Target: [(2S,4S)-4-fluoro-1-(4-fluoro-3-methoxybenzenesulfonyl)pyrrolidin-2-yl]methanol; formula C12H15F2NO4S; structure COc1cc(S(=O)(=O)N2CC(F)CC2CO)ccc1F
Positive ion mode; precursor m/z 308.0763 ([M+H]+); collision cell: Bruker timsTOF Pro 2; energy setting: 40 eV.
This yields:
- 5–30 %: 77.0391, 110.0168, 153.0463, 97.0454, 102.0720, 82.0659
- > 30 %: 125.0401, 95.0296
Ion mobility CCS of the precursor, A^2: 161.2
